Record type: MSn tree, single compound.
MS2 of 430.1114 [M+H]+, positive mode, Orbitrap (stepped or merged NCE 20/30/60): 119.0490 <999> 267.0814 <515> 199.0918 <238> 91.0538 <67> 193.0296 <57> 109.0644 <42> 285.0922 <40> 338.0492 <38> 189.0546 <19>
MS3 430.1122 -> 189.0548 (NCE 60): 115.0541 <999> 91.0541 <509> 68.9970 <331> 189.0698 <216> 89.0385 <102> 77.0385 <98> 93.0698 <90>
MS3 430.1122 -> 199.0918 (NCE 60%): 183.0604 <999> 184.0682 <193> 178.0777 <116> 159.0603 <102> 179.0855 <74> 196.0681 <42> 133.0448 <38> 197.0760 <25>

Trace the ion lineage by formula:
C22H21FNO5S+ -(C11H12FNO2S)-> C11H9O3+
C22H21FNO5S+ -(C8H9NO5S)-> C14H12F+
Formula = C22H20FNO5S
Smiles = Cc1ccc(C(O)=C2C(=O)C(=O)N(C3CCS(=O)(=O)C3)C2c2ccccc2F)cc1
